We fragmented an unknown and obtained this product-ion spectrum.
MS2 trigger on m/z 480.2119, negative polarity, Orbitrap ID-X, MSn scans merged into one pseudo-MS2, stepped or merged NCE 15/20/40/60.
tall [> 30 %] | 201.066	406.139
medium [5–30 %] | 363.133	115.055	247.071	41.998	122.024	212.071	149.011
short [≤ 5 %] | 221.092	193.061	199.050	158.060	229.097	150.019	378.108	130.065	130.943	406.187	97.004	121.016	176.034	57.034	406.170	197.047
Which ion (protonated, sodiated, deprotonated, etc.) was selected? [M-H]-
Molecular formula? C26H31N3O6
Molecular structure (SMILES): CC(NC(=O)C1Cc2ccccc2CN1C(=O)OC(C)(C)C)C(=O)Nc1ccc2c(c1)OCCO2
